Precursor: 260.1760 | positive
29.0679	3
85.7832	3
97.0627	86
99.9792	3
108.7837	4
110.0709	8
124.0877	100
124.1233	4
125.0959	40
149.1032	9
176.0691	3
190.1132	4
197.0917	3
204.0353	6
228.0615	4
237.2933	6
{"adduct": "[M+H]+", "neutral_mass": "259.1685", "formula": "C15H21N3O", "fragments": "124.0877 C6H10N3+", "smiles": "CCc1ccc(C)cc1OCc1nnc(C)n1CC", "name": "4-ethyl-3-[(2-ethyl-5-methylphenoxy)methyl]-5-methyl-4H-1,2,4-triazole", "instrument": "Bruker timsTOF Pro 2", "collision_energy": "40 eV", "ccs": "239.1"}
